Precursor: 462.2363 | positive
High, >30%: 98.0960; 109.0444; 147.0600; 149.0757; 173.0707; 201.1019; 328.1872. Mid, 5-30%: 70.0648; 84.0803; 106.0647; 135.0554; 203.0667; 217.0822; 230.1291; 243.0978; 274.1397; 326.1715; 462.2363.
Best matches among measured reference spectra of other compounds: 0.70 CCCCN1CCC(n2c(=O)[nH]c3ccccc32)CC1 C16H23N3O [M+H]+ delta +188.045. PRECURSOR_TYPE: [M+H]+. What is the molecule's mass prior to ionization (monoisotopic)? 461.2279. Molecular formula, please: C28H29F2N3O. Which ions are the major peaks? 328.1872 C21H24F2N+; 201.1019 C12H13N2O+; 147.0600 C10H8F+; 109.0444 C7H6F+; 98.0960 C6H12N+. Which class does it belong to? Benzene and substituted derivatives / Diphenylmethanes. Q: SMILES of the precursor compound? O=c1[nH]c2ccccc2n1C1CCN(CCCC(c2ccc(F)cc2)c2ccc(F)cc2)CC1. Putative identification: pimozide. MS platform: Orbitrap ID-X. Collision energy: 45% (normalized).
